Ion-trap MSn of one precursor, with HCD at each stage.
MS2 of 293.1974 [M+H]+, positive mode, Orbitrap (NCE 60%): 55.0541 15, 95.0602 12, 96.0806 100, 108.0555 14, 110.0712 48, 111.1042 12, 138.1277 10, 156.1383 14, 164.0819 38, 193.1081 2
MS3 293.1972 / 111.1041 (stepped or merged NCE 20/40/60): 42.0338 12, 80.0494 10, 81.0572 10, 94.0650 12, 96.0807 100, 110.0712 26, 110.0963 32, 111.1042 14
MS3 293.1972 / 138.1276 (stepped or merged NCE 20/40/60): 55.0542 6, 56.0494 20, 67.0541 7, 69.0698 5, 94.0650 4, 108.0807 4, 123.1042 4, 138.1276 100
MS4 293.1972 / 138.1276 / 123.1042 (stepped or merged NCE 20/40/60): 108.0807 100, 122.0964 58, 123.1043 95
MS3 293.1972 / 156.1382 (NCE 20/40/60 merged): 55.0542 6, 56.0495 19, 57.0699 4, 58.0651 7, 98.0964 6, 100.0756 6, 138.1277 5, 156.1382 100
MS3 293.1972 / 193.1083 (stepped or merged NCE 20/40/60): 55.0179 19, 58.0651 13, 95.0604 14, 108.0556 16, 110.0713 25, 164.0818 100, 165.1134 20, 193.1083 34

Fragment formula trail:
C15H25N4O2+, minus C8H12N3O2 gives C7H13N+
C15H25N4O2+, minus C6H9N3O2 gives C9H16N+, minus CH3 gives C8H13N+
C15H25N4O2+, minus C6H7N3O gives C9H18NO+
C15H25N4O2+, minus C6H12O gives C9H13N4O+
Question: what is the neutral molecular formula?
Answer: C15H24N4O2
Question: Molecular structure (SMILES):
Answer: Cn1cc(N2CCC(N3CCC(O)C(C)(C)C3)C2=O)cn1
